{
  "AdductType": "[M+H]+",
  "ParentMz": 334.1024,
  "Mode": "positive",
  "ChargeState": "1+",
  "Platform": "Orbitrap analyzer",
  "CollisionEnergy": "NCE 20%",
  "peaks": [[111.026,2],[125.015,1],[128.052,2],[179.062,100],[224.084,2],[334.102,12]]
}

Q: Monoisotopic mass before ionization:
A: 333.0954
Q: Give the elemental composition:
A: C18H20ClNOS
Q: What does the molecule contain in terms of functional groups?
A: amide, benzene ring, thiophene, aryl chloride
Q: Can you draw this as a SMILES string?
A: C(CNC(=O)C1(c2ccc(Cl)cc2)CCCC1)c1ccsc1
